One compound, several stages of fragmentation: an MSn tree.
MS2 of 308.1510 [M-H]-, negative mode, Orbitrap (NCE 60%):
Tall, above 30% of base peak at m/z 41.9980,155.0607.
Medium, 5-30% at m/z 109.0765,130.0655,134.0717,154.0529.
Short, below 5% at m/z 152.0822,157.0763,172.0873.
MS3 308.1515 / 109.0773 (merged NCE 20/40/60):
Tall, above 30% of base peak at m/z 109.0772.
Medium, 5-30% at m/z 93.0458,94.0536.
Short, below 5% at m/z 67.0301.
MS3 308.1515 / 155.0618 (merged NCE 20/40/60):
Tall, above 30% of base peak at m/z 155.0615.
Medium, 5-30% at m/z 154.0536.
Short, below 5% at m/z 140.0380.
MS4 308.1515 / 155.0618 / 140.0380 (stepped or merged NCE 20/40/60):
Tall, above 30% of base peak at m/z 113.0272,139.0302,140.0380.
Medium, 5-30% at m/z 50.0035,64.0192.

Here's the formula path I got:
C17H18N5O-, minus C11H9N3O gives C6H9N2-
C17H18N5O-, minus C7H11N3O gives C10H7N2-, minus CH3 gives C9H4N2-
Question: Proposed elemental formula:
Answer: C17H19N5O
Question: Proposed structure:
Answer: Cc1[nH]c2ccccc2c1C=NNC(=O)c1cc(C(C)C)[nH]n1
